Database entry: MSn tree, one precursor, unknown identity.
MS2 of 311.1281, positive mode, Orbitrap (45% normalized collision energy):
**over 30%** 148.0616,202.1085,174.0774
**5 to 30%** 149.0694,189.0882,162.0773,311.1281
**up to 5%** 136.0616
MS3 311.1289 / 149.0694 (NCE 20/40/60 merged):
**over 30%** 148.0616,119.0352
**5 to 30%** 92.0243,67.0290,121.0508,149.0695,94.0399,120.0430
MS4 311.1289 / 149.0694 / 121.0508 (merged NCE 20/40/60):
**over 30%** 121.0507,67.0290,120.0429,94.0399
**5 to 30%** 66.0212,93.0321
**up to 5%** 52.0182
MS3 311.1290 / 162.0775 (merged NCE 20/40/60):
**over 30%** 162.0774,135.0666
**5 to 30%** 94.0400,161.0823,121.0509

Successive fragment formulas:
C12H19N6O2S+, minus C6H12NO2S gives C6H7N5+, minus CH2N gives C5H5N4+
C12H19N6O2S+, minus C5H11NO2S gives C7H8N5+
{"adduct": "[M+H]+", "formula": "C12H18N6O2S", "smiles": "c1nc(N2CCC(NS(=O)(=O)CC)CC2)c2[nH]cnc2n1"}
